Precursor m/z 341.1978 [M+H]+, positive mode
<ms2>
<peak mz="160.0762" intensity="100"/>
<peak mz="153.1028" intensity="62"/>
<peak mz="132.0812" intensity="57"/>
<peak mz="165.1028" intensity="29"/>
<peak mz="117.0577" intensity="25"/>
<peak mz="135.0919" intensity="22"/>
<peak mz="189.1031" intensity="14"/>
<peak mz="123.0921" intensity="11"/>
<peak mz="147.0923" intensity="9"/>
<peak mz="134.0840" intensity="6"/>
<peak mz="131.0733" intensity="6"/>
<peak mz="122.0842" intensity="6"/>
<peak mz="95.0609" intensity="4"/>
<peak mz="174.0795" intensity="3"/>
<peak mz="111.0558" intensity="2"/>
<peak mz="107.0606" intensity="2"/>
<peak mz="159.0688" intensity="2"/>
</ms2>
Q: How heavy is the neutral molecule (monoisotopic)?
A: 340.1899
Q: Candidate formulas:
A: C19H24N4O2 (+1.8 ppm), C19H32OS2 (+3.1 ppm), C11H28N6O4S (+3.7 ppm); 37 CHNOPSFCl formulas within 10 ppm
Q: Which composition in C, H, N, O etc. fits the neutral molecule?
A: C19H24N4O2
Q: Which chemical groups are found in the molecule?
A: amide, pyridine, imidazole
Q: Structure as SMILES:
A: Cc1ccc(C(=O)NCC2CCOC2c2nccn2C)c(C2CC2)n1
Q: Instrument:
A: Bruker timsTOF Pro 2
Q: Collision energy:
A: 40 eV
Q: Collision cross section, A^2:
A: 185.4
